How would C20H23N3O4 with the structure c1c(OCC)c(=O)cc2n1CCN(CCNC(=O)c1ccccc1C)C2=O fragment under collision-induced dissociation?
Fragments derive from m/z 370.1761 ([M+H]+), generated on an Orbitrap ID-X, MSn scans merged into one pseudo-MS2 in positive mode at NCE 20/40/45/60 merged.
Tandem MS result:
65.0385 : 67%
91.0541 : 100%
109.0646 : 11%
119.0490 : 83%
128.0340 : 74%
181.0607 : 92%
209.0921 : 59%
370.1755 : 93%
